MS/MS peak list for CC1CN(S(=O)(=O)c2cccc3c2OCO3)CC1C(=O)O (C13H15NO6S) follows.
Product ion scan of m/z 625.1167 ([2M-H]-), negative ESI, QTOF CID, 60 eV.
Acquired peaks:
FAINT (0-5%)	123.009, 155.989, 200.002, 312.055
MODERATE (5-30%)	184.992, 238.054
INTENSE (30-100%)	268.065
Ion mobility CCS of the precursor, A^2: 226.0
